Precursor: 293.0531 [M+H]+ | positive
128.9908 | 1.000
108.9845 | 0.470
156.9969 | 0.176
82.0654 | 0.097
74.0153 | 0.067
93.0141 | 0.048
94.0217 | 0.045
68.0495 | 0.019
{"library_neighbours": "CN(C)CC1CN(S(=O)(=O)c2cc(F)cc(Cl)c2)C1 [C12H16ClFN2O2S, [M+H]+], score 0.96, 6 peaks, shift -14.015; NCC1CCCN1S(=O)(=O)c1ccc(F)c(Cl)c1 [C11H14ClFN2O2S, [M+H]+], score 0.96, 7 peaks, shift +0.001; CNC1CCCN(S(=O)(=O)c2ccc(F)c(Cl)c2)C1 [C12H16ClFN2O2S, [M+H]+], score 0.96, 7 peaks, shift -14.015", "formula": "C11H14ClFN2O2S", "precursor_ion": "C11H15ClFN2O2S+", "smiles": "NCC1CCN(S(=O)(=O)c2ccc(F)c(Cl)c2)C1", "name": "1-[1-(3-chloro-4-fluorobenzenesulfonyl)pyrrolidin-3-yl]methanamine", "instrument": "Bruker timsTOF Pro 2", "collision_energy": "60 eV", "ccs": "166.1"}
